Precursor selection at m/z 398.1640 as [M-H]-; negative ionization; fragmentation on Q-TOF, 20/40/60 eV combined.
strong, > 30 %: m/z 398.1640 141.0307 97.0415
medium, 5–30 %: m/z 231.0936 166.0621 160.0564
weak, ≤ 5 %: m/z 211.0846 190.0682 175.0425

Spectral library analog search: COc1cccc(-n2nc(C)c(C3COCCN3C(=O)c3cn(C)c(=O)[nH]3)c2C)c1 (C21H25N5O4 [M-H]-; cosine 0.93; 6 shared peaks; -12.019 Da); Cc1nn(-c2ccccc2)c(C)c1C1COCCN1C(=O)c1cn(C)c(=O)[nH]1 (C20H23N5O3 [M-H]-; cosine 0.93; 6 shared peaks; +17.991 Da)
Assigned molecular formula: C20H22FN5O3
What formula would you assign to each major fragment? 231.0936 C13H12FN2O-, 166.0621 C7H8N3O2-, 160.0564 C10H7FN-
Annotated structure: Cc1nn(-c2ccccc2F)c(C)c1C1COCCN1C(=O)c1cn(C)c(=O)[nH]1
